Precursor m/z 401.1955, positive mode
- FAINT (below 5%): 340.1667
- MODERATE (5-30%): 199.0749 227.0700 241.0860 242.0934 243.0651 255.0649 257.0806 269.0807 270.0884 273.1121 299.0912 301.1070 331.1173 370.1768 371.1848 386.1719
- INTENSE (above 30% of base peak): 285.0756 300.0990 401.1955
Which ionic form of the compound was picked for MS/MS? [M+H]+. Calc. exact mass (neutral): 400.1886. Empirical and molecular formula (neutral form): C23H28O6. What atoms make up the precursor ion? C23H29O6+. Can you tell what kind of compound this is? Hydrolyzable tannins. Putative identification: Schisandrin B. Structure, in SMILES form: O(C)c1c(OC)c(OC)cc2c1-c1c(cc3c(c1OC)OCO3)CC(C)C(C)C2. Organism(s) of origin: Schisandra chinensis, Schisandra sphenanthera, Schisandra rubriflora, Schisandra propinqua, among others. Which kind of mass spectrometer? Orbitrap ID-X. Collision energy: stepped or merged NCE 20/30/60.
